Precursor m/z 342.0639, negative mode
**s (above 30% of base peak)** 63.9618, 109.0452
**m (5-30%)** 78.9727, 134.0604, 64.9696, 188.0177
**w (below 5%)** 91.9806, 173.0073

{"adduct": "[M-H]-", "formula": "C15H18FNO3S2", "precursor_ion": "C15H17FNO3S2-", "name": "1-(3-fluorophenyl)-N-{2-hydroxy-2-[(thiophen-3-yl)methyl]propyl}methanesulfonamide", "smiles": "CC(O)(CNS(=O)(=O)Cc1cccc(F)c1)Cc1ccsc1", "instrument": "Orbitrap ID-X", "collision_energy": "NCE 60"}
